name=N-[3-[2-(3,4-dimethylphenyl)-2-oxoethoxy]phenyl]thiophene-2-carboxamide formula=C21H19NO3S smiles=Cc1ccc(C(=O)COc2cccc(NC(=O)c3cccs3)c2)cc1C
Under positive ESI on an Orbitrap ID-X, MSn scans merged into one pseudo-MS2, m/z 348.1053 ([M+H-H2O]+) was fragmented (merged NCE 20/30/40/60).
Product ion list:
small [<5%]	166.0777 208.1119 [C15H14N+] 165.0699
medium [5-30%]	236.1068 [C16H14NO+] 82.9948 [C4H3S+] 348.1048 [C21H18NO2S+]
large [>30%]	110.9896 [C5H3OS+]
